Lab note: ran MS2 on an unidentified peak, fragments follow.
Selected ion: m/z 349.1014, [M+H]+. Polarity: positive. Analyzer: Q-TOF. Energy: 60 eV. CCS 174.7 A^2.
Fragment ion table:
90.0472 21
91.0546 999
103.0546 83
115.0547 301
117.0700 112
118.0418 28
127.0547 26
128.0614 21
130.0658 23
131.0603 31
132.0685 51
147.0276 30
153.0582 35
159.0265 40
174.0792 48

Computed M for [M+H]+: 349.1014 - 1.0073 = 348.0941
My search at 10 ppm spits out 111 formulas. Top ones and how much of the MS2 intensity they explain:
C17H17FN2O3S -0.8 ppm, 100%
C10H17N6O6P -1.7 ppm, 100%
C14H15F3N2O5 +2.3 ppm, 100%
C20H16N2O2S +2.5 ppm, 100%
C12H12N8O5 +3.0 ppm, 100%
The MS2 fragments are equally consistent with C20H16N2O2S and with C12H12N8O5; C20H16N2O2S is the formula (+2.5 ppm, RDBE 14).
Top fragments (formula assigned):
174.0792 C10H10N2O+, loss of C10H7OS
159.0265 C10H7S+, loss of C10H10N2O2
132.0685 C8H8N2+, loss of C12H9O2S
131.0603 C8H7N2+, loss of C12H10O2S
91.0546 C7H7+, loss of C13H10N2O2S; benzyl/tropylium
Annotation: O=S(Cc1nnc(Cc2ccccc2)o1)c1ccc2ccccc2c1, C20H16N2O2S
Configuration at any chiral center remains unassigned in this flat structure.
